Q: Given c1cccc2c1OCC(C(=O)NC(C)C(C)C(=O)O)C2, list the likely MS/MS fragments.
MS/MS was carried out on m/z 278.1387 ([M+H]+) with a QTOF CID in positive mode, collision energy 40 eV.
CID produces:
intense: 105.070 [C8H9+], 133.065 [C9H9O+] | moderate: 83.050 [C5H7O+], 100.076 [C5H10NO+], 77.038 [C6H5+] | faint: 103.053 [C8H7+], 79.054 [C6H7+], 91.056 [C7H7+], 106.079 [C8H10+]
